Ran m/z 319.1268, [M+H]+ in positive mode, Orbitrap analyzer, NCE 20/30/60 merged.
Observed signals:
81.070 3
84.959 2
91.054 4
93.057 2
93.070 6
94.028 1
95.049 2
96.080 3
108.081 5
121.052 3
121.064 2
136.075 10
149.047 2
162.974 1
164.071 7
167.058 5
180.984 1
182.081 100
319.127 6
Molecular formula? C14H17F3N2O3. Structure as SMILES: CC(C)c1ccc(C(=O)N2CCOC(C(F)(F)F)C2)c(=O)[nH]1.
